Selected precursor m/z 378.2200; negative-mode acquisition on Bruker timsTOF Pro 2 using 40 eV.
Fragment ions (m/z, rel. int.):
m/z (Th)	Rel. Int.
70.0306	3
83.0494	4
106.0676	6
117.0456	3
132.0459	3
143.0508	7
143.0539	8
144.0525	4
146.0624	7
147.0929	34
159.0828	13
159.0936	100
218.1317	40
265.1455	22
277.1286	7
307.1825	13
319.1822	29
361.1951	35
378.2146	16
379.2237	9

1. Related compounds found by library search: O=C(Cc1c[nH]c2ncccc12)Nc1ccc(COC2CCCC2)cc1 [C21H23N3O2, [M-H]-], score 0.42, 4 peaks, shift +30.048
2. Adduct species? [M-H]-
3. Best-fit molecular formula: C23H29N3O2
4. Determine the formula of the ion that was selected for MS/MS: C23H28N3O2-
5. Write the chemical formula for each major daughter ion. 361.1951 C23H25N2O2-; 319.1822 C21H23N2O-; 307.1825 C20H23N2O-; 265.1455 C18H19NO-; 218.1317 C12H16N3O-; 159.0936 C10H11N2-; 159.0828 C11H11O-; 147.0929 C9H11N2-
6. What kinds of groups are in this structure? amide; tertiary amine; benzene ring; pyrrolidine
7. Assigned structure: C(c1cccc(NC(=O)CC(C)c2ccccc2C)c1)N1CCCC1C(N)=O
